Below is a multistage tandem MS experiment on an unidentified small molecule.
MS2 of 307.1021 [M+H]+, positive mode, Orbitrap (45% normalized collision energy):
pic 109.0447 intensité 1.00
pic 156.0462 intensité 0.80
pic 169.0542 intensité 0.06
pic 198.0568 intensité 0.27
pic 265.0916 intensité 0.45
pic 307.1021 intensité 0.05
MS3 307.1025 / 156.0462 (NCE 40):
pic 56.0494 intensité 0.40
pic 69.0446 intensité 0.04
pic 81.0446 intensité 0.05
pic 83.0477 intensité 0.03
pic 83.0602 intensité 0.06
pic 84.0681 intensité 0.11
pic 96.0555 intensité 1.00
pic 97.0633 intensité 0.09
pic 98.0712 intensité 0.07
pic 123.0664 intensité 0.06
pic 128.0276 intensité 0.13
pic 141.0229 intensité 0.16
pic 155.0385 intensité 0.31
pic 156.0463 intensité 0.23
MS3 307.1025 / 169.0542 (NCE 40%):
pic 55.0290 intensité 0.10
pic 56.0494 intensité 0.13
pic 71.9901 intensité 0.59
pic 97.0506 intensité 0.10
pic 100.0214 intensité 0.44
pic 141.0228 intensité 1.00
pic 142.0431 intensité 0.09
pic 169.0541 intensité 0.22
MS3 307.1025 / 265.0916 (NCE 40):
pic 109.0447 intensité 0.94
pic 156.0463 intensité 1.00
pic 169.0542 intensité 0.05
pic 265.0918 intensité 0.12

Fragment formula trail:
C14H16FN4OS+, minus C9H8FO gives C5H8N4S+
C14H16FN4OS+, minus C8H7FO gives C6H9N4S+
C14H16FN4OS+, minus C2H2O gives C12H14FN4S+
Chemical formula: C14H15FN4OS. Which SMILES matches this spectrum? CC(=O)N1CCCn2c(SCc3ccc(F)cc3)nnc21. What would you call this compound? 8-acetyl-5,6,7,8-tetrahydro[1,2,4]triazolo[4,3-a]pyrimidin-3-yl 4-fluorobenzyl sulfide.
